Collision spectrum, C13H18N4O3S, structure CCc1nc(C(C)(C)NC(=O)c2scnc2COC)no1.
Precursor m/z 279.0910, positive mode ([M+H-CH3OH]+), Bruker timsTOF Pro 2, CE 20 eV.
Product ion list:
83.0604 = 0.15, 122.9988 = 0.03, 123.0039 = 0.05, 139.0864 = 1.00, 141.0118 = 0.62, 166.0060 = 0.04, 181.0431 = 0.18, 206.0375 = 0.04, 223.0649 = 0.31, 279.0930 = 0.15
